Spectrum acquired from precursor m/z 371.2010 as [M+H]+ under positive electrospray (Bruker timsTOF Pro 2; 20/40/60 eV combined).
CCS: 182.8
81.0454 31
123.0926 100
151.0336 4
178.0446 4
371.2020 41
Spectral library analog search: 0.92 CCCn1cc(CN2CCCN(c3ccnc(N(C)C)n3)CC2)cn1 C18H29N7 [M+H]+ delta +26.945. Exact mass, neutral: 370.1940. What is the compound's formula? C19H26N6S. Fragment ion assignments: 178.0446 C8H8N3S+, 151.0336 C7H7N2S+, 123.0926 C7H11N2+, 81.0454 C4H5N2+. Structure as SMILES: N1(c2ncnc3scc(C)c23)CCCN(Cc2cnn(CCC)c2)CC1.
